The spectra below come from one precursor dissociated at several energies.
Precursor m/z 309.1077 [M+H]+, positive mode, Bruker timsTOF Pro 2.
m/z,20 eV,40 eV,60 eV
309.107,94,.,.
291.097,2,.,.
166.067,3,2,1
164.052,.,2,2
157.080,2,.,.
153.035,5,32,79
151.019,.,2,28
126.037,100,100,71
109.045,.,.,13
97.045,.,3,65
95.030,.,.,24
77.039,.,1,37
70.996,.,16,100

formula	C15H17FN2O2S
smiles	C(c1csc(CC)n1)N(C)Cc1ccc(F)cc1C(=O)O
